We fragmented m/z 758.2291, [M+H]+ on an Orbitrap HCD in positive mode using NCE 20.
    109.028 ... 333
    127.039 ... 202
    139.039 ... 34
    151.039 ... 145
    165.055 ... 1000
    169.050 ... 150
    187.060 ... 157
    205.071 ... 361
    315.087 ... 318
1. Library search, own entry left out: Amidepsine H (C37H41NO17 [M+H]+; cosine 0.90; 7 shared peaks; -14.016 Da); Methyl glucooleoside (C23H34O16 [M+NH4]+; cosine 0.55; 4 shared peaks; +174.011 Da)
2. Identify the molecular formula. C36H39NO17
3. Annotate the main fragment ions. 205.071 C8H13O6+; 165.055 C9H9O3+; 109.028 C6H5O2+
4. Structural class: Hydrolyzable tannins
5. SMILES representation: COc1cc(C)c(C(=O)Oc2cc(C)c(C(=O)Oc3cc(C)c(C(=O)NC(C)C(=O)O)c(O)c3)c(OC3OC(CO)C(O)C(O)C3OC(C)=O)c2)c(O)c1
6. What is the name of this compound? Amidepsine I
